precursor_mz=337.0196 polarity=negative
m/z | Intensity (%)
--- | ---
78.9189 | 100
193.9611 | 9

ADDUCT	[M-H]-
NEUTRAL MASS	338.0266
FORMULA	C14H15BrN2O3
FRAGMENTS	193.9611 C8H5BrN-, 78.9189 Br-
DIAGNOSTIC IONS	78.9189 = bromide
GROUPS	ester; amide; methoxy; benzene ring; indole; aryl bromide
SMILES	C(=O)(Cc1c[nH]c2ccc(Br)cc12)NC(C)C(=O)OC
INSTRUMENT	Bruker timsTOF Pro 2
COLLISION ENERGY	60 eV
CCS	165.3
